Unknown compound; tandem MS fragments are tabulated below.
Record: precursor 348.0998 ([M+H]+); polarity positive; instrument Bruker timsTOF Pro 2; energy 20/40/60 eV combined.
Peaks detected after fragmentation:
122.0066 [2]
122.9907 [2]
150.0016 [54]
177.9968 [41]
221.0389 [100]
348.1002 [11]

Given [M+H]+, one obtains M = 348.0998 - 1.0073 = 347.0925 Da.
Of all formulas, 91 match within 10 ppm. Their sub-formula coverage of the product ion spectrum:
C14H16F3N3O2S +2.9 ppm, 100%
C12H13N9O2S +3.5 ppm, 100%
C16H17N3O4S -4.2 ppm, 100%
C14H16F3N3O2S and C12H13N9O2S tie on the fragments. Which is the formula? C14H16F3N3O2S (+2.9 ppm, RDBE 7).
How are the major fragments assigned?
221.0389 C10H9N2O2S+, loss of C4H8F3N
177.9968 C8H4NO2S+, loss of C6H13F3N2
For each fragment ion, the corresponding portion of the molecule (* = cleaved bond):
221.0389 *CCNC(=O)c1cnc(-c2ccco2)s1
177.9968 *C(=O)c1cnc(-c2ccco2)s1
This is N-{2-[ethyl(2,2,2-trifluoroethyl)amino]ethyl}-2-(furan-2-yl)-1,3-thiazole-5-carboxamide (C14H16F3N3O2S): CCN(CCNC(=O)c1cnc(-c2ccco2)s1)CC(F)(F)F
